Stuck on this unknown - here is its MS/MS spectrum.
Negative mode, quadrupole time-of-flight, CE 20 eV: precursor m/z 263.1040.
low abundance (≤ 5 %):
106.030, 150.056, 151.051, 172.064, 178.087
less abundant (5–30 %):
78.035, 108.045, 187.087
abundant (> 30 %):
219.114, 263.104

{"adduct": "[M-H]-", "neutral_mass": "264.1110", "precursor_ion": "C13H15N2O4-", "fragments": "219.114 C12H15N2O2-; 108.045 C6H6NO-; 78.035 C5H4N-", "neutral_losses": "CO2 (carbon dioxide) to 219.114", "formula": "C13H16N2O4", "rdbe": "7", "groups": "carboxylic acid; amide; methoxy; pyridine", "smiles": "CC(NC(=O)c1cccnc1OC)(C(=O)O)C1CC1"}
